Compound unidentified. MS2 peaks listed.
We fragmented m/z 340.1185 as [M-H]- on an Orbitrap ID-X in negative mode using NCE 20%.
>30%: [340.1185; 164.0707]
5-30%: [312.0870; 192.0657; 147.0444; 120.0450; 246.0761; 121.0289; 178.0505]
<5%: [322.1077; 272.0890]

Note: [M-H]- assumed; M = 340.1185 + 1.0073 = 341.1258 Da.
Of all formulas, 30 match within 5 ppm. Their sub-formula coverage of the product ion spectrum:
C14H20ClN5O3 +0.9 ppm, 97%
C19H19NO5 -1.6 ppm, 97%
C12H19N7O3S -3.6 ppm, 97%
C16H20FNO6 -5.0 ppm, 97%
Equal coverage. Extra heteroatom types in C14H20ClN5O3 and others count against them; C19H19NO5 stands (-1.6 ppm, RDBE 11).
Annotated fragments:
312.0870 C17H14NO5-, loss of ethylene (C2H4)
246.0761 C13H12NO4-, loss of C6H6O
192.0657 C10H10NO3-, loss of C9H8O2
164.0707 C9H10NO2-, loss of C10H8O3
147.0444 C9H7O2-, loss of C10H11NO3
121.0289 C7H5O2-, loss of C12H13NO3
120.0450 C7H6NO-, loss of C12H12O4
Possible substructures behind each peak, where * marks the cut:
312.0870 *Oc1ccccc1C(*)(O)CNC(=O)c1ccc(C(=O)OC)cc1
246.0761 *CCC(*)(O)CNC(=O)c1ccc(C(=O)OC)cc1
192.0657 *CNC(=O)c1ccc(C(=O)OC)cc1
147.0444 *C1(O)CCOc2ccccc21
Best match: COC(=O)c1ccc(C(=O)NCC2(O)CCOc3ccccc32)cc1 [C19H19NO5]
